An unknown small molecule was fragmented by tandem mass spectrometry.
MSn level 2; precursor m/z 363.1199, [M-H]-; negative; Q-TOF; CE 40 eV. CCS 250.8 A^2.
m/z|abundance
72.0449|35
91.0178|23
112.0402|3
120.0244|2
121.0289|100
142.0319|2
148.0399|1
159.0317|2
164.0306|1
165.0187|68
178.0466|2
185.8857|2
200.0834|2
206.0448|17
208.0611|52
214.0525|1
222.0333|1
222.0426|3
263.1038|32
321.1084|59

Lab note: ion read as [M-H]-, so M = 363.1199 + 1.0073 = 364.1272 Da.
Elemental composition C17H20N2O7 (+0.3 ppm, RDBE 9), picked from 109 formulas within 10 ppm.
Peak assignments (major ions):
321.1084 C15H17N2O6-, loss of ketene (C2H2O)
263.1038 C13H15N2O4-, loss of C4H4O3
208.0611 C10H10NO4-, loss of C7H9NO3
206.0448 C10H8NO4-, loss of C7H11NO3
121.0289 C7H5O2-, loss of C10H14N2O5
91.0178 C6H3O-, loss of C11H16N2O6
72.0449 C3H6NO-, loss of C14H13NO6
All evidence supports C17H20N2O7 with the connectivity CC(=O)N(CC(=O)O)CC1CN(C(=O)c2ccc3c(c2)OCO3)CCO1.
